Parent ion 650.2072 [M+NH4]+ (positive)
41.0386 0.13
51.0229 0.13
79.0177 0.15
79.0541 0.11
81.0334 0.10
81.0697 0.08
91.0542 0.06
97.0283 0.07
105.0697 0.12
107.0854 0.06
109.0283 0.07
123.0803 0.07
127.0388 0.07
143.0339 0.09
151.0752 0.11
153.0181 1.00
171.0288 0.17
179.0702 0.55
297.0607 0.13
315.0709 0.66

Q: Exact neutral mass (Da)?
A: 632.1741
Q: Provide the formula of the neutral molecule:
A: C30H32O15
Q: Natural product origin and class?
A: Terpenoids / Monoterpenoids
Q: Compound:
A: galloylpaeoniflorin
Q: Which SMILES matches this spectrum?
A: CC12CC3(O)OC(O1)C1(COC(=O)c4ccccc4)C3CC21OC1OC(COC(=O)c2cc(O)c(O)c(O)c2)C(O)C(O)C1O
Q: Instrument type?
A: Orbitrap ID-X, MSn scans merged into one pseudo-MS2
Q: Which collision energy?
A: NCE 15/20/40/60 merged
